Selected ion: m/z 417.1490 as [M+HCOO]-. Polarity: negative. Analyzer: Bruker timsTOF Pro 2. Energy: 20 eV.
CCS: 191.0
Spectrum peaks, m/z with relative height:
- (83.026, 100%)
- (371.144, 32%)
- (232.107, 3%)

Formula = C15H19F3N6O2
Fragments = 371.144 C15H18F3N6O2-; 232.107 C10H13F3N3-; 83.026 C3H3N2O-
Neutral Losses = CH2O2 (formic acid from the adduct) to 371.144
Smiles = Cc1nc(CNC(=O)N(C)CC2CCc3nc(C(F)(F)F)cn3C2)no1
